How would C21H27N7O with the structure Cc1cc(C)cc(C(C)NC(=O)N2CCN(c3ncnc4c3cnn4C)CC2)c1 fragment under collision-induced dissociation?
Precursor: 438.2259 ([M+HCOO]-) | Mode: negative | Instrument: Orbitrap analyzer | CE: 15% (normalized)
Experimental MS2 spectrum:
# large, >30%
44.9977
# medium, 5-30%
217.1200 [C10H13N6-], 392.2204 [C21H26N7O-]
